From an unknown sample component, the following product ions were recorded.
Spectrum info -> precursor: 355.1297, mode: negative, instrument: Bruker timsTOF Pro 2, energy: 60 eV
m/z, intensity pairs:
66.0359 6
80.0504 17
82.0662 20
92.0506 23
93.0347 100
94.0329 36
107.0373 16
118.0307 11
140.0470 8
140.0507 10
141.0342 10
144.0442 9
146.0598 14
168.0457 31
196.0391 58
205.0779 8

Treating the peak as [M-H]- leaves a neutral of 355.1297 + 1.0073 = 356.1370 Da.
Formula: C19H20N2O5, -0.7 ppm, RDBE 11 (one of 82 candidates at 10 ppm).
Explaining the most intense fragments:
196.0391 C12H6NO2-, loss of C7H13NO3
168.0457 C11H6NO-, loss of C8H13NO4
93.0347 C6H5O-, loss of C13H14N2O4
92.0506 C6H6N-, loss of C13H13NO5
82.0662 C5H8N-, loss of C14H11NO5
Annotation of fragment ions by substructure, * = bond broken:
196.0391 *C(=O)c1ncccc1Oc1ccccc1
168.0457 *c1ncccc1Oc1ccccc1
93.0347 *Oc1ccccc1
Annotation: COCC1(C(=O)O)CCCN1C(=O)c1ncccc1Oc1ccccc1, C19H20N2O5
